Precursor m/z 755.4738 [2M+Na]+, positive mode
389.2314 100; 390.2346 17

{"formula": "C22H30N4O", "precursor_ion": "C44H60N8NaO2+", "instrument": "Bruker timsTOF Pro 2", "collision_energy": "stepped 20/40/60 eV", "ccs": "275.0"}
